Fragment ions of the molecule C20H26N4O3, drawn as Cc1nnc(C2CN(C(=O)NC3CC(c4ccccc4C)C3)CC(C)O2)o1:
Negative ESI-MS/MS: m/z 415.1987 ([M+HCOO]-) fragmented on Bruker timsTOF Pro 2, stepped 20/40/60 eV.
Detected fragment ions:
83.025 3 C3H3N2O-
96.056 3 C4H6N3-
98.060 12 C5H8NO-
125.036 8 C5H5N2O2-
140.084 10 C6H10N3O-
182.093 100 C8H12N3O2-
285.161 9 C17H21N2O2-
369.192 35 C20H25N4O3-
377.182 2
